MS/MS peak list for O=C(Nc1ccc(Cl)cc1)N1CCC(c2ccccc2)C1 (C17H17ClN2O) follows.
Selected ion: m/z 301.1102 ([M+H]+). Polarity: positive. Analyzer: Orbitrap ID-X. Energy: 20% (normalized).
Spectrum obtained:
105.033:56
131.085:288
146.096:20
148.112:333
174.091:210
301.110:999
